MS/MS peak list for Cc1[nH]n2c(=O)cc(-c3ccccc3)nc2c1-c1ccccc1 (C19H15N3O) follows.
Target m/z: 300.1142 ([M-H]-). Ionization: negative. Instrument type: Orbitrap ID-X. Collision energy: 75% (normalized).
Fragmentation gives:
41.003:15 41.998:29(CNO-)
101.040:42 117.035:19
130.066:37 142.066:71
155.062:91 170.061:23
171.057:13 198.068:29
257.087:14 259.088:33
273.104:43 284.084:100(C18H10N3O-)
300.115:48(C19H14N3O-)
